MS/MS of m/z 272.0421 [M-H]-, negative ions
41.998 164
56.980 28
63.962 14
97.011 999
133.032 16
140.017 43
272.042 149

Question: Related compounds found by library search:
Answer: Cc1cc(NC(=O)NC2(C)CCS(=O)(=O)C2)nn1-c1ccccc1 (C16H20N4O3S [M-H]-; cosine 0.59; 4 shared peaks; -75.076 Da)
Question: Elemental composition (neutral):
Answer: C11H15NO3S2
Question: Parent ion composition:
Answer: C11H14NO3S2-
Question: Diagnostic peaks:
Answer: 41.998 = cyanate
Question: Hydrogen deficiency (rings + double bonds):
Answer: 5
Question: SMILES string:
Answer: CCC1(S(=O)(=O)NC(=O)c2ccc(C)s2)CC1
Question: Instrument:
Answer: Orbitrap ID-X
Question: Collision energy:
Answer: 45% (normalized)
